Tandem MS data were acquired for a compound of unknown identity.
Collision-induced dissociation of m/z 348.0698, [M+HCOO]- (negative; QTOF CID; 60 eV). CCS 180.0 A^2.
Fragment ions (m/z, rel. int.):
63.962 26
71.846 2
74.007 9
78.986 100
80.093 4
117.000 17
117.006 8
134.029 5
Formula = C11H17N3O3S2
Smiles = Cc1nc(CCNC(=O)NC2CCS(=O)(=O)C2)cs1
